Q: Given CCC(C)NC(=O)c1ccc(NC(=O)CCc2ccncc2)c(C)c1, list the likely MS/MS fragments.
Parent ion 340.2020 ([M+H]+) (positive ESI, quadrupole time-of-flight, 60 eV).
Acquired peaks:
Weak [<5%] | 78.0339,108.0810,135.0445
Medium [5-30%] | 79.0542,77.0387,93.0575
Strong [>30%] | 106.0654,134.0605
Ion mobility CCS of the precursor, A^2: 179.3
